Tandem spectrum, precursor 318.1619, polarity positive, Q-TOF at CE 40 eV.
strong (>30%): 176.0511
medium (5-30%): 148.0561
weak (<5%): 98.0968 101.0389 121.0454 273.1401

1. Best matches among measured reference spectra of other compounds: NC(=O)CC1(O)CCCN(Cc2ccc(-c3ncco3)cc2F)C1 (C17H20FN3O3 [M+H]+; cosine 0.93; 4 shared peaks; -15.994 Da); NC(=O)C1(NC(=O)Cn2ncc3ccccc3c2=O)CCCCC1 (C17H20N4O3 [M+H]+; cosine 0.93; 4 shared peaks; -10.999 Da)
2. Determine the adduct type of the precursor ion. [M+H]+
3. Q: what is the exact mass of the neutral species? 317.1540
4. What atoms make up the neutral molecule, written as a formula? C17H20FN3O2
5. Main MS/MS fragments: 273.1401 C16H18FN2O+, 176.0511 C10H7FNO+, 148.0561 C9H7FN+
6. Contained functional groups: amide; tertiary amine; benzene ring; piperidine; aryl fluoride
7. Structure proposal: CC1(C(N)=O)CCCCN1Cc1ccc(-c2ncco2)cc1F
